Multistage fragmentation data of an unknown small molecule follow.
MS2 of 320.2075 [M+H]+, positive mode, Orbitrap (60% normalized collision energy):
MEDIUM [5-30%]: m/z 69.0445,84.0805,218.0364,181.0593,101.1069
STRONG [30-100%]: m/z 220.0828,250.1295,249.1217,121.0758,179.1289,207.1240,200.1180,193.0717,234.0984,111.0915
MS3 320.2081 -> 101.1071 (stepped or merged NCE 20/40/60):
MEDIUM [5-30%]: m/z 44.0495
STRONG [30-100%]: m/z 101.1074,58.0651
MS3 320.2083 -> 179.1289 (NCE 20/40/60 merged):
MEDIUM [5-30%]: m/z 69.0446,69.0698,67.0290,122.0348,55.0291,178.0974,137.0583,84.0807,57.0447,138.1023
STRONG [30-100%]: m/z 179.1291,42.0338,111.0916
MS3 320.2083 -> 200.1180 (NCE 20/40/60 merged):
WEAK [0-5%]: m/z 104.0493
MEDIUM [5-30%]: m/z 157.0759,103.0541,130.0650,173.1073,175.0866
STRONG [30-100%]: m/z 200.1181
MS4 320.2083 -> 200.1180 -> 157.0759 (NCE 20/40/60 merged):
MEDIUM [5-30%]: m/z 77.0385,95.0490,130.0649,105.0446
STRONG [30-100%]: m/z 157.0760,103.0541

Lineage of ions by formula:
C16H26N5O2+ -(C7H11NO2)-> C9H15N4+
Question: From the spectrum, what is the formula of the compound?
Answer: C16H25N5O2
Question: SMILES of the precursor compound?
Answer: c12nc(N3CCCCC3)n(CCCCC)c1c(=O)[nH]c(=O)n2C
